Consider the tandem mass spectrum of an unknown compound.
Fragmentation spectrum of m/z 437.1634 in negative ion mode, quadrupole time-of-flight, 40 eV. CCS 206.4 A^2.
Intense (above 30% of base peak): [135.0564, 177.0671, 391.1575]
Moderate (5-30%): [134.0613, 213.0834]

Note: [M+HCOO]- assumed; M = 437.1634 - 44.9982 = 392.1652 Da.
Accurate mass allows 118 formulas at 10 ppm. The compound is C22H21FN4O2 (+0.9 ppm, 14 rings plus double bonds).
With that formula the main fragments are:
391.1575 C22H20FN4O2-, loss of formic acid from the adduct (CH2O2)
213.0834 C13H10FN2-, loss of C10H12N2O4
177.0671 C9H9N2O2-, loss of C14H13FN2O2
135.0564 C7H7N2O-, loss of C16H15FN2O3
134.0613 C8H8NO-, loss of C15H14FN3O3
Give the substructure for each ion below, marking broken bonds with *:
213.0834 *C1CCCc2c1cnn2-c1ccccc1F
177.0671 *NC(=O)c1cccc(NC(C)=O)c1
135.0564 *NC(=O)c1cccc(N*)c1
134.0613 *c1cccc(NC(C)=O)c1
Structure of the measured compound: 3-acetamido-N-[1-(2-fluorophenyl)-4,5,6,7-tetrahydro-1H-indazol-4-yl]benzamide, C22H21FN4O2, CC(=O)Nc1cccc(C(=O)NC2CCCc3c2cnn3-c2ccccc2F)c1.
